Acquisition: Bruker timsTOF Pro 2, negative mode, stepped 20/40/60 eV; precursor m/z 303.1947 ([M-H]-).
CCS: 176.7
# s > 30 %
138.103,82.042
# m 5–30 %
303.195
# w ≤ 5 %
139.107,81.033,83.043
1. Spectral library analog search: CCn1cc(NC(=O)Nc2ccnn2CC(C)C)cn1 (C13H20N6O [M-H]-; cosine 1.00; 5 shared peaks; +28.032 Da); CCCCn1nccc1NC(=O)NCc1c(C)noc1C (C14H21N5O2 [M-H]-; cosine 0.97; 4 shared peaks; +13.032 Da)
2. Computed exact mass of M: 304.2012
3. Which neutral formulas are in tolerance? C12H25FN6O2 (-1.1 ppm), C17H27F3O (+1.9 ppm), C15H24N6O (+2.7 ppm), C15H32N2S2 (+4.2 ppm), C12H28N6OS (-8.4 ppm); 14 CHNOPSFCl formulas within 10 ppm
4. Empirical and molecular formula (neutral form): C15H24N6O
5. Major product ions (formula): 138.103 C7H12N3-; 82.042 C3H4N3-
6. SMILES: C(C)(C)Cn1nccc1NC(=O)Nc1ccnn1CC(C)C
